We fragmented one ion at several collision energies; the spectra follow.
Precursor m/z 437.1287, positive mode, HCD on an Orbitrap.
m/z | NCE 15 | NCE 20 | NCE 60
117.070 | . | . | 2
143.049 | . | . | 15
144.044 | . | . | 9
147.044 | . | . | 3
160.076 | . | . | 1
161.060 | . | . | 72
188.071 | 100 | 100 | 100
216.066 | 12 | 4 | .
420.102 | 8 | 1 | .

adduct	[M+NH4]+
fragments	216.066 C12H10NO3+; 188.071 C11H10NO2+; 143.049 C10H7O+
formula	C19H18FN3O5S
smiles	Cc1ccc2c(c1)C(=O)N(C(C)C(=O)Nc1ccc(F)c(NS(C)(=O)=O)c1)C2=O
